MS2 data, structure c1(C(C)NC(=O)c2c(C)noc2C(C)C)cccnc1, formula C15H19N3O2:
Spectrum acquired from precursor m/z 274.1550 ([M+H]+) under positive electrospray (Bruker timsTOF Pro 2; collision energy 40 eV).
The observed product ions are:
{"peak_list": [[77.0394, 6, "C6H5+"], [78.0347, 11, "C5H4N+"], [79.0421, 7, "C5H5N+"], [79.0549, 6], [80.0501, 14, "C5H6N+"], [82.0296, 19, "C4H4NO+"], [106.0656, 100, "C7H8N+"], [121.0765, 11, "C7H9N2+"], [124.0759, 4, "C7H10NO+"], [134.0481, 4, "C7H6N2O+"], [149.0714, 25, "C8H9N2O+"], [152.0710, 40, "C8H10NO2+"]]}
CCS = 174.0
